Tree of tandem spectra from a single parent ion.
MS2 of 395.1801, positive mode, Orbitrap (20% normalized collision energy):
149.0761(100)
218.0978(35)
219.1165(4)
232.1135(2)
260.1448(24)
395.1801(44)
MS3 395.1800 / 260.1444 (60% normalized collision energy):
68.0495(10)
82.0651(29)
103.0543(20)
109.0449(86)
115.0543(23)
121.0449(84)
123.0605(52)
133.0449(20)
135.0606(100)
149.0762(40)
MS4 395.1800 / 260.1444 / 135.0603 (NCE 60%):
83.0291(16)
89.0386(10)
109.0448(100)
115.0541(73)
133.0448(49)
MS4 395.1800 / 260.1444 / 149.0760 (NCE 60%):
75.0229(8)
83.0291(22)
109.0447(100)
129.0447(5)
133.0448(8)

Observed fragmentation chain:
C20H28FN2O3S+, minus C4H9NO2S gives C16H19FNO+, minus C7H11NO gives C9H8F+
C20H28FN2O3S+, minus C4H9NO2S gives C16H19FNO+, minus C6H9NO gives C10H10F+
1. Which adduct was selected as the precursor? [M+H]+
2. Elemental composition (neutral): C20H27FN2O3S
3. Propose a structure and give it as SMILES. O=C(N1CCC(N2CCS(=O)(=O)CC2)CC1)C1(c2cccc(F)c2)CCC1
